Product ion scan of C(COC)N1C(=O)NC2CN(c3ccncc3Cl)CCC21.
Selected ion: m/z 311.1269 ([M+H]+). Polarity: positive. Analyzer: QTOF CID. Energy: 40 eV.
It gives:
{[99.056,7],[114.011,7],[129.022,10],[139.006,35],[139.087,18],[141.022,90],[157.077,6],[167.038,43],[180.036,16],[181.053,19],[191.038,10],[193.053,100],[208.028,20],[236.059,15],[279.101,90],[311.128,18]}
